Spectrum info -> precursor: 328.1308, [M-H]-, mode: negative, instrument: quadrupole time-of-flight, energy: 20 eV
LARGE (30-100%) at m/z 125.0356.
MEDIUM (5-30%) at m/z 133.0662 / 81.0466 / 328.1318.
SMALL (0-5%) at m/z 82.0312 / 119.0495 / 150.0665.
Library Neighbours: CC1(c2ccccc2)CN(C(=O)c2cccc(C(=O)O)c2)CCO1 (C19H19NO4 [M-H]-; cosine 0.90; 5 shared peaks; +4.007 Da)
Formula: C17H19N3O4
Smiles: n1cc(C(=O)O)c(C(=O)N2CCOC(C)(c3ccccc3)C2)n1C
